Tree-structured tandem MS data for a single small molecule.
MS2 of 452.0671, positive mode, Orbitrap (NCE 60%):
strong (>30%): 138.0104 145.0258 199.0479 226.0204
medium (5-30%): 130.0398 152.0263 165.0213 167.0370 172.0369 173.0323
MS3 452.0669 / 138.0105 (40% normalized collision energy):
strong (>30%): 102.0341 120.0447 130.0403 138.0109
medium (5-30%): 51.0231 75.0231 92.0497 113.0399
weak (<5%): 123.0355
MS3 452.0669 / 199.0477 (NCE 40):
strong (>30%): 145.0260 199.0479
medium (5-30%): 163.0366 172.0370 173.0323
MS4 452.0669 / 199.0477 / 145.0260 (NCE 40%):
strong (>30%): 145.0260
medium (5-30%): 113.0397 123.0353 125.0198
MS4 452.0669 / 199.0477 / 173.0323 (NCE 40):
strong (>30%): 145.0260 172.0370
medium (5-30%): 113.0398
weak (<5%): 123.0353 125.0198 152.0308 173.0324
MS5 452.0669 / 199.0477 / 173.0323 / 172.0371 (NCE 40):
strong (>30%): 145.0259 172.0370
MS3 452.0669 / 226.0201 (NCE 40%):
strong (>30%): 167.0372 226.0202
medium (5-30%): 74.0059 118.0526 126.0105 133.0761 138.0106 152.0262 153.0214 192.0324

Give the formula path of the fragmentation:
C18H14ClF3N7S+, minus C9H5F3N4 gives C9H9ClN3S+
ADDUCT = [M+H]+
FORMULA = C18H13ClF3N7S
SMILES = Cn1c(SCc2nnnn2-c2ccc(C(F)(F)F)cc2)nnc1-c1ccccc1Cl
